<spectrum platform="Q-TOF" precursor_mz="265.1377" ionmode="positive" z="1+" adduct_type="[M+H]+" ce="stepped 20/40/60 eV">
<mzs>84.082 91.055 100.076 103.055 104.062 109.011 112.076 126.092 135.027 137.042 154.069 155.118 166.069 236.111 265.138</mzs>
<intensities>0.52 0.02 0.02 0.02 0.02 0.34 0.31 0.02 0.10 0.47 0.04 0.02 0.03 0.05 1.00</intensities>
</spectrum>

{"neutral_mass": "264.1296", "precursor_ion": "C14H21N2OS+", "formula": "C14H20N2OS", "smiles": "O=C(NCCSc1ccccc1)C1CCCNC1", "name": "(3R)-N-[2-(phenylsulfanyl)ethyl]piperidine-3-carboxamide"}
